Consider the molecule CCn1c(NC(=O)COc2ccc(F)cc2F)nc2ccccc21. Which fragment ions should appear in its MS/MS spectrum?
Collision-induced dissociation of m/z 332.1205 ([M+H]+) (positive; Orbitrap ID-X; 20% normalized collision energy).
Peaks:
161.0947 53
162.1025 34
174.1027 63
175.0741 28
188.0819 80
203.1054 144
332.1206 999
